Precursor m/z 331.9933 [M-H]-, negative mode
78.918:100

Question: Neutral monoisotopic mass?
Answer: 333.0001
Question: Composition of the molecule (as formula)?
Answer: C15H12BrNO3
Question: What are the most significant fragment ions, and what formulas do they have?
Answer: 78.918 Br-
Question: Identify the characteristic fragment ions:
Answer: 78.918 = bromide
Question: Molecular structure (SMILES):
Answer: O=C(O)c1cccc(CNC(=O)c2ccccc2Br)c1
Question: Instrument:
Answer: Bruker timsTOF Pro 2
Question: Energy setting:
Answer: 60 eV
Question: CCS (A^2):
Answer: 187.2
